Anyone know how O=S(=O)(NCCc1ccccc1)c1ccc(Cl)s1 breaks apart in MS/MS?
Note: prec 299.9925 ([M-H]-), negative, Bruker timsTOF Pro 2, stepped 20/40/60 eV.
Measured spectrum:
strong (>30%): 80.981 [C4HS-] 264.016 [C12H10NO2S2-] 299.993 [C12H11ClNO2S2-]
medium (5-30%): 79.973 [C4S-] 94.984 116.958 [C4H2ClS-]
weak (<5%): 159.953 [C4H2NO2S2-] 180.918 [C4H2ClO2S2-] 195.930 [C4H3ClNO2S2-]
